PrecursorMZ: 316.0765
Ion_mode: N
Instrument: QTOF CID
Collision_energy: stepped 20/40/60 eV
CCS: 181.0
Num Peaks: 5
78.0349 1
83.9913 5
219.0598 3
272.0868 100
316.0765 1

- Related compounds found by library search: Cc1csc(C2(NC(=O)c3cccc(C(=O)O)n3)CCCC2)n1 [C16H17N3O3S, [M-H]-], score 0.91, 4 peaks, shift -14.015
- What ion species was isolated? [M-H]-
- How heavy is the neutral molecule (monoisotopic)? 317.0834
- Which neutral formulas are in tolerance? C9H14F3N3O6 (+1.0 ppm), C15H15N3O3S (+1.1 ppm), C20H12FNO2 (-4.5 ppm), C8H20N3O6PS (+8.6 ppm); 59 CHNOPSFCl formulas within 10 ppm
- what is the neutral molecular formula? C15H15N3O3S
- PRECURSOR_FORMULA: C15H14N3O3S-
- Which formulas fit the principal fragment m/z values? 272.0868 C14H14N3OS-; 83.9913 C3H2NS-
- So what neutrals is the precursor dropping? CO2 (carbon dioxide) to 272.0868
- Structure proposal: O=C(O)c1cccc(C(=O)NC2(c3nccs3)CCCC2)n1
